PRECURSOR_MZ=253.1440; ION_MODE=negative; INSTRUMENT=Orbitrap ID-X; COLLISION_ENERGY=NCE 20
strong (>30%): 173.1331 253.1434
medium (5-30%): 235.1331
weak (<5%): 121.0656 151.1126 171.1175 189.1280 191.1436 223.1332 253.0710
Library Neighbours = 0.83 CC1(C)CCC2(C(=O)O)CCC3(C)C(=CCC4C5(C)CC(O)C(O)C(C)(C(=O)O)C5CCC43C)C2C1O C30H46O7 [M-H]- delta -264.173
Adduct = [M-H]-
Neutral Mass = 254.1518
Candidate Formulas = C9H23ClN4O2 (+1.3 ppm), C14H22O4 (-2.1 ppm), C7H19FN6O3 (+4.0 ppm), C7H22N6O2S (-4.8 ppm); 7 CHNOPSFCl formulas within 5 ppm
Formula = C14H22O4
Name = Gliocladic acid
Smiles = CC(C)C1CCC(CO)=CC1C=C(CO)C(=O)O
Main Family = Hypocreaceae
